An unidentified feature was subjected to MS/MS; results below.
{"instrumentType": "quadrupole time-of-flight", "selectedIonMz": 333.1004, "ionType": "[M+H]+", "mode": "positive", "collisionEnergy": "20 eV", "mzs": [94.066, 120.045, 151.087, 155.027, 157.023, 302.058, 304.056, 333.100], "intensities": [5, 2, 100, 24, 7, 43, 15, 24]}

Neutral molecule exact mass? 332.0928
Precursor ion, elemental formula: C17H18ClN2O3+
Fragment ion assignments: 302.058 C16H13ClNO3+; 155.027 C8H8ClO+; 151.087 C8H11N2O+
Can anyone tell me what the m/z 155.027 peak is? C8H8ClO+
Detected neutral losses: CH5N (methylamine) to 302.058
Which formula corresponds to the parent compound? C17H17ClN2O3
Hydrogen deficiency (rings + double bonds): 10
Which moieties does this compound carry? amide, methoxy, benzene ring, aryl chloride
Which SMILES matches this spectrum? O=C(NC)c1cccc(NC(=O)Cc2cc(Cl)ccc2OC)c1
